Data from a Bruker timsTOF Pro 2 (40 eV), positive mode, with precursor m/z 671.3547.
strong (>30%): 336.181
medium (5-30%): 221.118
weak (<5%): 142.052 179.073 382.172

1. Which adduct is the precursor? [2M+H]+
2. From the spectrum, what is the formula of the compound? C18H25NO5
3. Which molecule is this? 1-(3,4-dipropoxybenzoyl)pyrrolidine-3-carboxylic acid
4. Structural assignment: CCCOc1ccc(C(=O)N2CCC(C(=O)O)C2)cc1OCCC
